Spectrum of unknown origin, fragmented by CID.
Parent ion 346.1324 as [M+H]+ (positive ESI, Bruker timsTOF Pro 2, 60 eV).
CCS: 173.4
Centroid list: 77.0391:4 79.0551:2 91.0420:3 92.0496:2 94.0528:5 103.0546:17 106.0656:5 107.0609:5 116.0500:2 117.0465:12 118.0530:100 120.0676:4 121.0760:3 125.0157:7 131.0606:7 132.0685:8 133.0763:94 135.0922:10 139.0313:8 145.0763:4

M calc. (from [M+H]+): 346.1324 - 1.0073 = 345.1251 Da
Note: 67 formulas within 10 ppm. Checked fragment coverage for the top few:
C11H20ClN9S +0.1 ppm, 100%
C18H20ClN3O2 +2.1 ppm, 100%
C13H21Cl2N7 +4.6 ppm, 100%
Same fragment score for C18H20ClN3O2 and C13H21Cl2N7; reported formula C18H20ClN3O2 (error +2.1 ppm, RDBE 10).
Fragment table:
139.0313 C8H8Cl+, loss of C10H13N3O2
135.0922 C8H11N2+, loss of C10H10ClNO2
133.0763 C8H9N2+, loss of C10H12ClNO2
118.0530 C7H6N2+, loss of C11H15ClNO2
103.0546 C8H7+, loss of C10H14ClN3O2
Fragment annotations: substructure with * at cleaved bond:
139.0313 *CCc1cccc(Cl)c1
103.0546 *CCc1cccc(*)c1
Assigned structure O=C(CCc1cccc(Cl)c1)NC1(c2ncccn2)CCOCC1; molecular formula C18H20ClN3O2.
